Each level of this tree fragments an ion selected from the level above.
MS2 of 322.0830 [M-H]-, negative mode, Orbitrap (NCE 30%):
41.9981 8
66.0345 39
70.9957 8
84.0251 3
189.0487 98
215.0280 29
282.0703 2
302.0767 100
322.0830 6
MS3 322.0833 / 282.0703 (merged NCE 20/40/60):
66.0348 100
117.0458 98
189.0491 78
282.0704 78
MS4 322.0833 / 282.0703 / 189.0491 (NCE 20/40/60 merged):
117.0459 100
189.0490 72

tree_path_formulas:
C15H14F2N3OS-, minus F2H2 gives C15H12N3OS-, minus C5H3NO gives C10H9N2S-
{"formula": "C15H15F2N3OS", "smiles": "Cc1csc(-c2ccc(NC(=O)N3CCC(F)(F)C3)cc2)n1"}
